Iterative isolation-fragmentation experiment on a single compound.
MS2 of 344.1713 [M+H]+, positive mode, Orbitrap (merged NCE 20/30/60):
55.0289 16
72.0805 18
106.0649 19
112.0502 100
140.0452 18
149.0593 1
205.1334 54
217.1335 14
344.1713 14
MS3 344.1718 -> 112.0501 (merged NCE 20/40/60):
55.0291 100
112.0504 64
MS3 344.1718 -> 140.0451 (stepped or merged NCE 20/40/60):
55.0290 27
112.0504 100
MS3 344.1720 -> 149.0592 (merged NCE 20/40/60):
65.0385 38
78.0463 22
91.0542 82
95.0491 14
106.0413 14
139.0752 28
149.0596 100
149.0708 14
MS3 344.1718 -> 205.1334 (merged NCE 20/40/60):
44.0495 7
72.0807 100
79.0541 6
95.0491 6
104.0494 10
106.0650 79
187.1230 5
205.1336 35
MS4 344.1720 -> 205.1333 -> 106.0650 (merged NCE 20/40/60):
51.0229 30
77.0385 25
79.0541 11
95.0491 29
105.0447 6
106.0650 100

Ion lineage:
C17H22N5O3+ -(C13H16N2O2)-> C4H6N3O+
C17H22N5O3+ -(C12H16N2O)-> C5H6N3O2+
C17H22N5O3+ -(C5H5N3O2)-> C12H17N2O+ -(C5H9NO)-> C7H8N+
{"formula": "C17H21N5O3", "smiles": "CCN(C(=O)Cn1ncn(C)c1=O)C1CCN(c2ccccc2)C1=O"}
